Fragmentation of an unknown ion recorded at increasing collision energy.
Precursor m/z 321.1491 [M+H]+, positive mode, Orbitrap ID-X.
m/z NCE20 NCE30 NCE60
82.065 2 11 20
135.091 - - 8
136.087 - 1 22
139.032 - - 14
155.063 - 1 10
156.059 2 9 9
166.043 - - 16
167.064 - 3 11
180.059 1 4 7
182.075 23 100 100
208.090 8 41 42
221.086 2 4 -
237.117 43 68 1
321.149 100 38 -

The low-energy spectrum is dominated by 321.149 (C14H21N6OS+), the high-energy spectrum by 182.075 (C8H12N3S+).
FRAGMENTS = 237.117 C11H17N4S+, 208.090 C10H14N3S+, 182.075 C8H12N3S+, 167.064 C8H11N2S+, 166.043 C7H8N3S+, 139.032 C6H7N2S+, 136.087 C7H10N3+, 82.065 C5H8N+
FORMULA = C14H20N6OS
SMILES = o1nc(CN2CCN(c3nc(SC)ncc3C)CC2)nc1C
NAME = 5-methyl-4-{4-[(5-methyl-1,2,4-oxadiazol-3-yl)methyl]piperazin-1-yl}-2-(methylsulfanyl)pyrimidine
